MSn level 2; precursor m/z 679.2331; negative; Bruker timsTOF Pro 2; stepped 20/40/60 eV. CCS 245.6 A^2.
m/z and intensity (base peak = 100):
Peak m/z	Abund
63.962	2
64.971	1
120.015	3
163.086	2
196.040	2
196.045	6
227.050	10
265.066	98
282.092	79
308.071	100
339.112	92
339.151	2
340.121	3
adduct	[2M-H]-
formula	C14H20N4O4S
smiles	C(=O)(NCCNC(=O)NC)c1cccc(S(=O)(=O)NCC=C)c1
name	N-{2-[(methylcarbamoyl)amino]ethyl}-3-[(prop-2-en-1-yl)sulfamoyl]benzamide
